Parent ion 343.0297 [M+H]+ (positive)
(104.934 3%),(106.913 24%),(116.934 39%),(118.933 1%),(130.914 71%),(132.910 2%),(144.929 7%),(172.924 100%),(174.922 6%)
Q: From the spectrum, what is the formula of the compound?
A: C13H15BrN2O4
Q: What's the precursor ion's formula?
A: C13H16BrN2O4+
Q: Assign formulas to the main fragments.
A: 172.924 C5H2BrO2+, 144.929 C4H2BrO+, 116.934 C3H2Br+
Q: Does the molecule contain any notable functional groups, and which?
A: amide; imide; furan; aryl bromide
Q: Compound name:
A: 2-bromo-N-(1-methyl-2,5-dioxopyrrolidin-3-yl)-N-propylfuran-3-carboxamide
Q: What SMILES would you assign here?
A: CCCN(C(=O)c1ccoc1Br)C1CC(=O)N(C)C1=O
Q: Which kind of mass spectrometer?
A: Bruker timsTOF Pro 2
Q: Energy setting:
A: 60 eV
Q: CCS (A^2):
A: 161.9
